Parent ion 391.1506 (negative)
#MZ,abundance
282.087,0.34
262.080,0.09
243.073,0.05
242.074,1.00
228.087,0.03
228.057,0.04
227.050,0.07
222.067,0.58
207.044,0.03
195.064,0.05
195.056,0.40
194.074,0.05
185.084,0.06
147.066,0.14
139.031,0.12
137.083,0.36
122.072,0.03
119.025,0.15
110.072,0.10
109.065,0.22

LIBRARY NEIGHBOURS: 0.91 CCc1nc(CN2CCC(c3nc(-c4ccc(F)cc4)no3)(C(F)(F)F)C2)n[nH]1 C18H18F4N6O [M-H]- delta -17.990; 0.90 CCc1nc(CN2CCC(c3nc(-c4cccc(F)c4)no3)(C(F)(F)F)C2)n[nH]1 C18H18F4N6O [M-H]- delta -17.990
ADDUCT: [M-H]-
FORMULA: C18H19F3N6O
FRAGMENTS: 282.087 C13H11F3N3O-; 242.074 C13H9FN3O-; 195.056 C12H7N2O-; 137.083 C6H9N4-; 110.072 C5H8N3-
GROUPS: tertiary amine, benzene ring, pyrrolidine, trifluoromethyl
SMILES: CCc1nc(CN2CCC(c3nc(-c4ccccc4)no3)(C(F)(F)F)C2)n[nH]1
INSTRUMENT: Bruker timsTOF Pro 2
COLLISION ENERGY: 40 eV
CCS: 188.7
